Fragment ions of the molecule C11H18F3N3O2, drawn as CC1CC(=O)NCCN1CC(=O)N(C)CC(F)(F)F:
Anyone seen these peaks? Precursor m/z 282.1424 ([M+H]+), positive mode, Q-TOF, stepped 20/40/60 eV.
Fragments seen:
medium [5-30%]: [265.118 [C11H16F3N2O2+], 264.133 [C11H17F3N3O+], 239.101 [C9H14F3N2O2+], 169.098 [C8H13N2O2+], 141.103 [C7H13N2O+]]
strong [>30%]: [282.143 [C11H19F3N3O2+], 240.132 [C9H17F3N3O+], 197.090 [C7H12F3N2O+], 126.053 [C4H7F3N+], 112.076 [C6H10NO+], 99.092 [C5H11N2+], 86.061 [C4H8NO+]]
CCS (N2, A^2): 161.8
